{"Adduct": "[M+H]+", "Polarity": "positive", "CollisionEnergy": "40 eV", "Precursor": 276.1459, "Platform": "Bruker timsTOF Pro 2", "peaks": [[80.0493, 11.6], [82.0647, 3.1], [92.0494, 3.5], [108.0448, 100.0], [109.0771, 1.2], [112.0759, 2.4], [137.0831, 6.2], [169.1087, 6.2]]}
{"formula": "C13H17N5O2", "smiles": "COC1CN(C(=O)c2cc[nH]c2C)CC1c1c[nH]nn1", "name": "4-[(3S,4S)-4-methoxy-1-(2-methyl-1H-pyrrole-3-carbonyl)pyrrolidin-3-yl]-1H-1,2,3-triazole"}
